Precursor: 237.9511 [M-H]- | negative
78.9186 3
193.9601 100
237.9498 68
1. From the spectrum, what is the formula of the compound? C9H6BrNO2
2. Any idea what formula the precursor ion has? C9H5BrNO2-
3. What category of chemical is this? Organoheterocyclic compounds > Indoles and derivatives
4. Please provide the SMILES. OC(=O)c1c[nH]c2cc(Br)ccc12
5. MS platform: Orbitrap ID-X
6. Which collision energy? 20% (normalized)
